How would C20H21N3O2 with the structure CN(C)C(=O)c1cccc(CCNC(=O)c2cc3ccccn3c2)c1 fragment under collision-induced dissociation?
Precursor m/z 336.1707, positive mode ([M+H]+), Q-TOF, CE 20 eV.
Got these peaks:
BIG PEAKS (> 30 %): 144.0452 [C9H6NO+] 336.1712 [C20H22N3O2+]
MID-SIZE PEAKS (5–30 %): 291.1134 [C18H15N2O2+] 318.1608 [C20H20N3O+]
SMALL PEAKS (≤ 5 %): 118.0657 [C8H8N+] 176.1075 [C11H14NO+] 273.1027 [C18H13N2O+]
